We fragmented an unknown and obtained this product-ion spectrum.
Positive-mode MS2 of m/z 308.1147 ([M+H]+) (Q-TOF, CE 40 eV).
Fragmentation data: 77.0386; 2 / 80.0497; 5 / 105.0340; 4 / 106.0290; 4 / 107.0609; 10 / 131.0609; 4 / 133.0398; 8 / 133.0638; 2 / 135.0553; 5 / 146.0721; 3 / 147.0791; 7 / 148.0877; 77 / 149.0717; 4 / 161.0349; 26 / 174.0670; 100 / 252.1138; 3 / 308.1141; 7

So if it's [M+H]+, the molecule itself is 308.1147 - 1.0073 = 307.1074 Da.
A 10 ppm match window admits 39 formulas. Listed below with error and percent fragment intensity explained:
C16H13N5O2 +1.6 ppm, 100%
C13H14FN5O3 -2.1 ppm, 100%
C14H18N3O3P -3.8 ppm, 99%
C15H18ClN3O2 -4.3 ppm, 99%
C13H17N5O2S -9.4 ppm, 99%
Tie-break: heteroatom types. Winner C16H13N5O2 (+1.6 ppm, RDBE 13); runner-up C13H14FN5O3 needs more element kinds.
Here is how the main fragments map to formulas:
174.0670 C9H8N3O+, loss of C7H6N2O
161.0349 C8H5N2O2+, loss of C8H9N3
148.0877 C8H10N3+, loss of C8H4N2O2
135.0553 C7H7N2O+, loss of C9H7N3O
133.0398 C7H5N2O+, loss of C9H9N3O
131.0609 C8H7N2+, loss of C8H7N3O2
107.0609 C6H7N2+, loss of C10H7N3O2
Product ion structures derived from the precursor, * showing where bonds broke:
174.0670 *C(=O)Nc1ccc2c(c1)ncn2C
161.0349 *C(=O)c1cc(-c2ccco2)[nH]n1
148.0877 *Nc1ccc2c(c1)ncn2C
135.0553 *c1cc(-c2ccco2)[nH]n1
So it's Cn1cnc2cc(NC(=O)c3cc(-c4ccco4)[nH]n3)ccc21, which fits C16H13N5O2.
